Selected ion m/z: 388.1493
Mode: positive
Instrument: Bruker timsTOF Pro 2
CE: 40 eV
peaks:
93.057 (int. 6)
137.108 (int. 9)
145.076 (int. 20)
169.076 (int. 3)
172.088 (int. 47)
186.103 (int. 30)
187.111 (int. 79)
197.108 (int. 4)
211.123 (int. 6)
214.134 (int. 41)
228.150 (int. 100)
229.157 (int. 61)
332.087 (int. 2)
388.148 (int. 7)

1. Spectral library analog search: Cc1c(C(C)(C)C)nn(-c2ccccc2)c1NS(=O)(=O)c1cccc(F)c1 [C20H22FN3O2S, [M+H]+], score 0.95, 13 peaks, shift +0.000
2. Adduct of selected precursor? [M+H]+
3. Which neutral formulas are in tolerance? C28H18FN (-0.8 ppm), C20H22FN3O2S (+0.9 ppm), C14H29NO7S2 (+9.0 ppm), C18H30NO2PS2 (-9.1 ppm); 110 CHNOPSFCl formulas within 10 ppm
4. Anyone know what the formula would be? C20H22FN3O2S
5. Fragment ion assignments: 228.150 C14H18N3+; 214.134 C13H16N3+; 211.123 C14H15N2+; 137.108 C8H13N2+
6. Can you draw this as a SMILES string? Cc1c(C(C)(C)C)nn(-c2ccccc2)c1NS(=O)(=O)c1ccc(F)cc1
